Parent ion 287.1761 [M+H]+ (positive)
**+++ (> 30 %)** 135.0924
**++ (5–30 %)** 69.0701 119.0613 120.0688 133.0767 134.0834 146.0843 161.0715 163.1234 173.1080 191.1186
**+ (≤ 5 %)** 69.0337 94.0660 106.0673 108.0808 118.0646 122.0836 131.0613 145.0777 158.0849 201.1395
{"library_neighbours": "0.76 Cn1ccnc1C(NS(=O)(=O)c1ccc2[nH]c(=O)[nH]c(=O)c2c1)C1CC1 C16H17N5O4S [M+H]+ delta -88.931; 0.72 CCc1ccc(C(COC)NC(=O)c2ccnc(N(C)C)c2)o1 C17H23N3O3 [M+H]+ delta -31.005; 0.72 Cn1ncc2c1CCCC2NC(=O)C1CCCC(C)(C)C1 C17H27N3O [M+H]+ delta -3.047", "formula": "C17H22N2O2", "smiles": "CC1CN(C(=O)CCC2CC2)c2ccccc2N(C)C1=O", "instrument": "Bruker timsTOF Pro 2", "collision_energy": "40 eV", "ccs": "164.8"}
